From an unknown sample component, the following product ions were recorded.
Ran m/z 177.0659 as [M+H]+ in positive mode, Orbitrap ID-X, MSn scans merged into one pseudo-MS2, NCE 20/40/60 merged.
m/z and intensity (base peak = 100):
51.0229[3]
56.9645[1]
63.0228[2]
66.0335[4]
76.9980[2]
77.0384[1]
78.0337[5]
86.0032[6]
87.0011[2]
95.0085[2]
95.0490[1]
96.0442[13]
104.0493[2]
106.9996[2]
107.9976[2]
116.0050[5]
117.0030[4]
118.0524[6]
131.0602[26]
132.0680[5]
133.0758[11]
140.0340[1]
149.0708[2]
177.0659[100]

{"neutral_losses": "CO2 (carbon dioxide) to 133.0758; CH2O2 (formic acid (or H2O + CO)) to 131.0602", "formula": "C9H8N2O2", "smiles": "Cc1cnc2cc(C(=O)O)ccn12", "name": "3-METHYLIMIDAZO[1,2-A]PYRIDINE-7-CARBOXYLIC ACID"}
